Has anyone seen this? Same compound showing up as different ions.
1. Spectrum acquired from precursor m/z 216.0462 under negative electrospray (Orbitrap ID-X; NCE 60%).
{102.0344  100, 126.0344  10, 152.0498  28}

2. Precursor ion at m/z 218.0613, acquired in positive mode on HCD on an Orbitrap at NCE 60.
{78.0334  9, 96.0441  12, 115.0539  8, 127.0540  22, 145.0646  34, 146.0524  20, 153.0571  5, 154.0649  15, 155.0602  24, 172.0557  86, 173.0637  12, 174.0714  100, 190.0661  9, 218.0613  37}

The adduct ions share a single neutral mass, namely 217.0535 from 216.0462 as [M-H]-, 217.0540 from 218.0613 as [M+H]+.
1. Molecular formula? C12H8FNO2
2. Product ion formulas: from the [M+H]+ precursor, 174.0714 C11H9FN+; 173.0637 C11H8FN+; 172.0557 C11H7FN+; 154.0649 C11H8N+; 78.0334 C5H4N+
3. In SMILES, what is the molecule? O=C(O)c1ccc(-c2ccncc2)c(F)c1
